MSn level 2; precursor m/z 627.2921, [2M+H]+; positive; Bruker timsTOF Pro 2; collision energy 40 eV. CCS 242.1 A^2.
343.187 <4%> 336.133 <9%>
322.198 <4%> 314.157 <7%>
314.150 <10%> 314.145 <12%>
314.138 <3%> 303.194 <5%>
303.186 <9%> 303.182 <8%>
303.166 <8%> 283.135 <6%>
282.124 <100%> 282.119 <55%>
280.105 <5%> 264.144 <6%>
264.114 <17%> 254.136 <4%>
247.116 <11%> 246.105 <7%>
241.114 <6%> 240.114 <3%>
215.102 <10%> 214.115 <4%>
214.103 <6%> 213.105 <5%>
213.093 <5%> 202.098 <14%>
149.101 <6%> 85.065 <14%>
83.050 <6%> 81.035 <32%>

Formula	C17H19N3O3
Fragments	282.124 C16H16N3O2+, 264.114 C16H14N3O+, 85.065 C5H9O+
Rdbe	10
Smiles	COC(c1nc(-c2cccc(N3CCCC3=O)c2)no1)C1CC1
